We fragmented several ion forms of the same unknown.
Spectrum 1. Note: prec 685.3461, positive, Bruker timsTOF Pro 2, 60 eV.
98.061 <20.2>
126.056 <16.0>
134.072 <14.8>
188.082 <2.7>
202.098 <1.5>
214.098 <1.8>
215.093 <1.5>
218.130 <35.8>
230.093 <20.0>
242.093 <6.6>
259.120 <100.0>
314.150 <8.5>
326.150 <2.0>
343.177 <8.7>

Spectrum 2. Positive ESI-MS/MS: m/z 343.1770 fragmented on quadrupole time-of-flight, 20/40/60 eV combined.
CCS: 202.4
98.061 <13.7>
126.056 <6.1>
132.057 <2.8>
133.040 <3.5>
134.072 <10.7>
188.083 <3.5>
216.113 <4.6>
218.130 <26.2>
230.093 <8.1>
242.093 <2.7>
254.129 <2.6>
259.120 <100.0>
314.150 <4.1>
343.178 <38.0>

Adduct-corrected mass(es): 342.1694 from 685.3461 as [2M+H]+; 342.1697 from 343.1770 as [M+H]+.
Question: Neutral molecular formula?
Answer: C18H22N4O3
Question: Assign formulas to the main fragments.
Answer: from the [2M+H]+ precursor, 259.120 C13H15N4O2+, 230.093 C12H12N3O2+, 218.130 C12H16N3O+, 126.056 C6H8NO2+, 98.061 C5H8NO+
Question: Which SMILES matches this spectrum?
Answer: CC(C)(C)c1nc(-c2ccc(NC(=O)C3CCC(=O)NC3)cc2)no1
